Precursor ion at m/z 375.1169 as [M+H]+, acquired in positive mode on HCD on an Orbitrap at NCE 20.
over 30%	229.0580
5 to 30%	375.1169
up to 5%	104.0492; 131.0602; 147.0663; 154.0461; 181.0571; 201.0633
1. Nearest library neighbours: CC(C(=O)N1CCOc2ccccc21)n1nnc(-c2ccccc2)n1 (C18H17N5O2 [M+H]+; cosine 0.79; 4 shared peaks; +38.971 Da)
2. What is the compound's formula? C17H13F3N6O
3. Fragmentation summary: 229.0580 C10H8F3N2O+; 181.0571 C9H7F2N2+; 154.0461 C8H6F2N+
4. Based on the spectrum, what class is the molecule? Organoheterocyclic compounds > Azoles > Tetrazoles
5. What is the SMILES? O=C(Cn1nnc(-c2ccccc2)n1)NN=Cc1ccccc1C(F)(F)F
